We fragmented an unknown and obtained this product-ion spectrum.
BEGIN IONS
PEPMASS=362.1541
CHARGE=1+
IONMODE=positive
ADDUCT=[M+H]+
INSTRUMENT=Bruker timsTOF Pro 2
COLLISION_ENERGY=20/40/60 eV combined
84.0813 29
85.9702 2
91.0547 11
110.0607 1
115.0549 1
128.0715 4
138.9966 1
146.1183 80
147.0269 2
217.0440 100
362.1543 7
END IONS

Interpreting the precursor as [M+H]+ gives M = 362.1541 - 1.0073, i.e. 361.1468 Da.
77 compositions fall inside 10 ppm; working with C18H23N3O3S (+2.2 ppm; RDBE 9).
The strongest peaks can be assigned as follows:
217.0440 C11H9N2OS+, loss of C7H15NO2
146.1183 C7H16NO2+, loss of C11H8N2OS
128.0715 C6H10NO2+, loss of C12H14N2OS
91.0547 C7H7+, loss of C11H17N3O3S; benzyl/tropylium
84.0813 C5H10N+, loss of C13H14N2O3S; tetrahydropyridinium (piperidine type)
Which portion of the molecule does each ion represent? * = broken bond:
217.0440 *C(=O)Nc1ncc(Cc2ccccc2)s1
146.1183 *N1CCCC(OCCO)C1
128.0715 *OC1CCCN(C(*)=O)C1
91.0547 *Cc1ccccc1
The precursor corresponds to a C18H23N3O3S species with structure O=C(Nc1ncc(Cc2ccccc2)s1)N1CCCC(OCCO)C1.
